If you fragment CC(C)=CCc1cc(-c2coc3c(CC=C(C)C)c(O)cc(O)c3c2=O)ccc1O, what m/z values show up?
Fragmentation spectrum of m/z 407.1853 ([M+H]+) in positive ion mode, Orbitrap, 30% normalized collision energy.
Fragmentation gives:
351.123 999 C21H19O5+
295.061 279 C17H11O5+
283.061 22 C16H11O5+
